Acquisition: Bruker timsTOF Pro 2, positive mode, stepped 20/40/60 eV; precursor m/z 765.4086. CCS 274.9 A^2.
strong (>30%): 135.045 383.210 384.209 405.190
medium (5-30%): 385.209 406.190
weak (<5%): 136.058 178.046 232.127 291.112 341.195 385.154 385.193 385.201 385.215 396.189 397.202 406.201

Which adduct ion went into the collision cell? [2M+H]+
Best-fit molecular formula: C21H26N4O3
Ion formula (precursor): C42H53N8O6+
Main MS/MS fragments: 383.210 C21H27N4O3+, 135.045 C8H7O2+
2D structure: COc1ccccc1C(=O)N1CCCC(N(Cc2cncnc2)C(C)=O)CC1
